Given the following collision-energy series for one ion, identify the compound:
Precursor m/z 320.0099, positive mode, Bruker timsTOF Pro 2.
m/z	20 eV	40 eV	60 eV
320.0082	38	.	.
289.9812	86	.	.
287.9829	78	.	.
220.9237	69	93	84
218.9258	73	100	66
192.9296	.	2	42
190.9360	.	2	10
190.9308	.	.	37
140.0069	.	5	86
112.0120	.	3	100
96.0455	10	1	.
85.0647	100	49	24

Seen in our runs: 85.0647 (C5H9O+) tops the low-energy scan, 112.0120 (C6H2F2+) tops the high-energy scan.
1. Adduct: [M+H-H2O]+
2. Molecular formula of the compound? C12H14BrF2NO3
3. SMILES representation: COCC(C)(O)CNC(=O)c1c(F)cc(Br)cc1F
4. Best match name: 4-bromo-2,6-difluoro-N-(2-hydroxy-3-methoxy-2-methylpropyl)benzamide
